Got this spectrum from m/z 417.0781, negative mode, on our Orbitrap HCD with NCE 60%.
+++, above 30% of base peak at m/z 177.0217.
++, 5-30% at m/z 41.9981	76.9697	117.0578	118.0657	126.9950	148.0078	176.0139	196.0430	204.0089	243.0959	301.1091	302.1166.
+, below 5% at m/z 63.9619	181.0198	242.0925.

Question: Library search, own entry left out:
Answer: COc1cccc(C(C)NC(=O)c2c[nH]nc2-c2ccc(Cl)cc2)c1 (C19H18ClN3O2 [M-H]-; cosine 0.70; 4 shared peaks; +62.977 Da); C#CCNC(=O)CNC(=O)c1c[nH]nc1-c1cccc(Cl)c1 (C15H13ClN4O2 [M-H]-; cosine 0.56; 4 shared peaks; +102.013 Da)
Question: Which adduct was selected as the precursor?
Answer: [M-H]-
Question: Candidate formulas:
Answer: C19H19ClN4O3S (-3.0 ppm), C26H15N2O2P (-4.2 ppm), C14H22ClF2N2O6P (-4.4 ppm); 136 CHNOPSFCl formulas within 5 ppm
Question: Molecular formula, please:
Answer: C19H19ClN4O3S
Question: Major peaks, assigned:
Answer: 196.0430 C9H10NO2S-, 117.0578 C8H7N-, 76.9697 CHO2S-
Question: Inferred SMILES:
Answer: CC(NC(=O)c1cn[nH]c1-c1ccc(Cl)cc1)c1cccc(NS(C)(=O)=O)c1
